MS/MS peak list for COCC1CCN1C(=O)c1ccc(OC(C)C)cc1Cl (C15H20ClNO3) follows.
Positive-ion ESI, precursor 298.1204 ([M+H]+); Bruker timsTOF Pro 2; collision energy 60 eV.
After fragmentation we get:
m/z (Th)	Intensity
72.9845	240
99.0006	999
126.9955	407
141.0114	28
154.9906	783
Collision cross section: 169.5
